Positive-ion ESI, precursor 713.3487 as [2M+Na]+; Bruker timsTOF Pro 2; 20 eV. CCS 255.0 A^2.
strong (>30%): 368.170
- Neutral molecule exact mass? 345.1801
- MolecularFormula: C17H23N5O3
- Fragmentation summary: 368.170 C17H23N5NaO3+
